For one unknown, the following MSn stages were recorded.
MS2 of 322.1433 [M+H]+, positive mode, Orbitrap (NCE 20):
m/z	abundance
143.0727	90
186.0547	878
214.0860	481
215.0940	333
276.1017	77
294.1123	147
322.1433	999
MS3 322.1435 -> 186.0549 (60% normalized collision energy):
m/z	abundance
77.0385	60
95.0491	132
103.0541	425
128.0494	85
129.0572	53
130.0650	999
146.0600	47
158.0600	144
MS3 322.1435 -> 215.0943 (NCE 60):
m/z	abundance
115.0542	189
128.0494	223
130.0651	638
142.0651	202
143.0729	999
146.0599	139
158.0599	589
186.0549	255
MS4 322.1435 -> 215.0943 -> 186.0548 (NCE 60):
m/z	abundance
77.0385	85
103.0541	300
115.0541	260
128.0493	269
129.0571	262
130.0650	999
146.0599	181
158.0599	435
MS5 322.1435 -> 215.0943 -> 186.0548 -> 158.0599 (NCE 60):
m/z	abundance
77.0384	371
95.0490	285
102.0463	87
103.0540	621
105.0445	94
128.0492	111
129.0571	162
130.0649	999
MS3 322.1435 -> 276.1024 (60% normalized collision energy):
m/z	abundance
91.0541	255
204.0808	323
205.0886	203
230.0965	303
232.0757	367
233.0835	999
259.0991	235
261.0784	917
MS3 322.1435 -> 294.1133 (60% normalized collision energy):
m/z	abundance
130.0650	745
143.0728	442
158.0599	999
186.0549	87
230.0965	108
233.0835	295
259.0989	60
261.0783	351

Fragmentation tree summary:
C20H20NO3+ -(C9H12O)-> C11H8NO2+
C20H20NO3+ -(C7H7O)-> C13H13NO2+ -(C2H5)-> C11H8NO2+ -(CO)-> C10H8NO+
C20H20NO3+ -(C2H6O)-> C18H14NO2+
C20H20NO3+ -(C2H4)-> C18H16NO3+
Q: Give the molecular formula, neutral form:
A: C20H19NO3
Q: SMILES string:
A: CCOC(=O)c1cc2ccccc2nc1COc1ccccc1C
